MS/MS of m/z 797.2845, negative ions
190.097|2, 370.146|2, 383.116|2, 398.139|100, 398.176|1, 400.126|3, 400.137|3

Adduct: [2M-H]-
Formula: C20H22ClN5O2
Precursor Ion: C40H43Cl2N10O4-
Smiles: Cc1cc(C(=O)N2CCN(Cc3ccc(Cl)cc3)CC2)c2c(=O)[nH]n(C)c2n1
Instrument: Bruker timsTOF Pro 2
Collision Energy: 60 eV
Ccs: 265.8
